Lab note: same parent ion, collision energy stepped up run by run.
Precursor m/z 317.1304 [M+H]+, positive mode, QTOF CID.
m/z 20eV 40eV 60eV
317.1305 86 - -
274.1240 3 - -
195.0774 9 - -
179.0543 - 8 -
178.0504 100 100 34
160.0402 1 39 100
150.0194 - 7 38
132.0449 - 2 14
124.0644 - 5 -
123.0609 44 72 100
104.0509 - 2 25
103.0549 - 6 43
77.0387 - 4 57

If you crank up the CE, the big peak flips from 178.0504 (C9H8NO3+) to 123.0609 (C8H8F+).
Product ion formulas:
178.0504 C9H8NO3+; 150.0194 C7H4NO3+; 132.0449 C8H6NO+; 123.0609 C8H8F+; 77.0387 C6H5+
Neutral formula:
C17H17FN2O3
Structure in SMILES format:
Cc1ccc(CNC(=O)c2coc3c2C(=O)NCCC3)cc1F
